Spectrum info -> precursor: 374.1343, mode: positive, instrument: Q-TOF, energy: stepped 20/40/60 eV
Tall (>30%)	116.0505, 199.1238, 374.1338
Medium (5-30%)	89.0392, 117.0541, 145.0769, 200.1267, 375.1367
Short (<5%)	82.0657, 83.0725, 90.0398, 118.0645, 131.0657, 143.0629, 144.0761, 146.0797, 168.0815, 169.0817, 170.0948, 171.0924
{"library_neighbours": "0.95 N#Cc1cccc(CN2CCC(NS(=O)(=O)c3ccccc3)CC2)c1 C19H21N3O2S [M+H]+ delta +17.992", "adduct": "[M+H]+", "candidate_formulas": "C19H20FN3O2S (+2.7 ppm), C11H25ClN5O5P (-3.1 ppm), C18H22ClF2NO3 (+3.7 ppm), C14H18F3N7S (-7.0 ppm); 103 CHNOPSFCl formulas within 10 ppm", "formula": "C19H20FN3O2S", "precursor_ion": "C19H21FN3O2S+", "fragments": "131.0657 C5H11N2S+; 82.0657 C5H8N+", "name": "N-{1-[(2-cyanophenyl)methyl]piperidin-4-yl}-4-fluorobenzene-1-sulfonamide", "smiles": "c1cc(S(=O)(=O)NC2CCN(Cc3ccccc3C#N)CC2)ccc1F"}
